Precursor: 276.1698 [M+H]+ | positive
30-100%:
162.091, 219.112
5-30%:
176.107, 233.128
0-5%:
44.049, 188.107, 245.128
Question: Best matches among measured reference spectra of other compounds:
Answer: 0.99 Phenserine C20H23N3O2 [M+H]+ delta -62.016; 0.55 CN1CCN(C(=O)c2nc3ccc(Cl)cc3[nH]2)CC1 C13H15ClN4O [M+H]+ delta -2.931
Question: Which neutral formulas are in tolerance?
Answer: C10H22ClN7 (0.0 ppm), C8H18FN9O (+2.5 ppm), C15H21N3O2 (-3.1 ppm); 4 CHNOPSFCl formulas within 5 ppm
Question: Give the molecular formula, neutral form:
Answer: C15H21N3O2
Question: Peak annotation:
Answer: 245.128 C14H17N2O2+; 233.128 C13H17N2O2+; 219.112 C12H15N2O2+; 188.107 C12H14NO+; 176.107 C11H14NO+; 162.091 C10H12NO+
Question: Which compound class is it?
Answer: Pyrroloindoles
Question: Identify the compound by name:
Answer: physostigmine
Question: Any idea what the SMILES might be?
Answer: CNC(=O)Oc1ccc2c(c1)C1(C)CCN(C)C1N2C
Question: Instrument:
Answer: Orbitrap ID-X
Question: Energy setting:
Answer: 20% (normalized)
